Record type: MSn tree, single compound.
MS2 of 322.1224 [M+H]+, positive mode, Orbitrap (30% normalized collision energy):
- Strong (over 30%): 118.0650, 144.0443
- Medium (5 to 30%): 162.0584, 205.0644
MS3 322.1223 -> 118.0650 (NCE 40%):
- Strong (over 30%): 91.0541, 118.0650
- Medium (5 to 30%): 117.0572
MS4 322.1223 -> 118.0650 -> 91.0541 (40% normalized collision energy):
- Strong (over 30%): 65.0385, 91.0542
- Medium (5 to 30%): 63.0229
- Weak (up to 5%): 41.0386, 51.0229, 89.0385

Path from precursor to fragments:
C15H20N3O3S+ -(C7H12N2O3S)-> C8H8N+ -(CHN)-> C7H7+
formula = C15H19N3O3S
smiles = CS(=O)(=O)N1CCCC(NC(=O)c2cc3ccccc3[nH]2)C1
